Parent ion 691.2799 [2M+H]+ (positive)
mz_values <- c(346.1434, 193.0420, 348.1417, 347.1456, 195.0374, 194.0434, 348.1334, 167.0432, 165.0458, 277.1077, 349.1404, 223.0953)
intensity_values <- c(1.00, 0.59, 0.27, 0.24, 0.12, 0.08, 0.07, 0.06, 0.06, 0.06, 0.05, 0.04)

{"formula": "C17H20ClN5O", "fragments": "346.1434 C17H21ClN5O+, 277.1077 C16H13N4O+, 193.0420 C11H10ClO+, 165.0458 C10H10Cl+", "smiles": "NC1CN(C(=O)C2(Cc3ccccc3Cl)CC2)CC1n1ccnn1", "instrument": "Bruker timsTOF Pro 2", "collision_energy": "40 eV", "ccs": "245.1"}
